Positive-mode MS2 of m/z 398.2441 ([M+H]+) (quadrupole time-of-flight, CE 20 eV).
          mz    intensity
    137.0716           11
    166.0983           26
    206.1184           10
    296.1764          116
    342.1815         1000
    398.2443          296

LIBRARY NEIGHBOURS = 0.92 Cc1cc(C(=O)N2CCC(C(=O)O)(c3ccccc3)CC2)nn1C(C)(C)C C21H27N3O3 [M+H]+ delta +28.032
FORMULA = C23H31N3O3
PRECURSOR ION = C23H32N3O3+
FRAGMENTS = 342.1815 C19H24N3O3+; 296.1764 C18H22N3O+
SMILES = CC(C)c1cc(C(=O)N2CCC(C(=O)O)(c3ccccc3)CC2)nn1C(C)(C)C
